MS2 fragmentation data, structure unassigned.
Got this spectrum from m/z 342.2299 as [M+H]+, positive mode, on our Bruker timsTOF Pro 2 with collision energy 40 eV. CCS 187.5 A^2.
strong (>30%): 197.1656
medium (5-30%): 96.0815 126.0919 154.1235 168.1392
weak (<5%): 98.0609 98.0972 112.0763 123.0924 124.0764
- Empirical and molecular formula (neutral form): C19H27N5O
- Connectivity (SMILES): CC(C)CNC(=O)C1CCN(Cc2nncn2-c2ccccc2)CC1
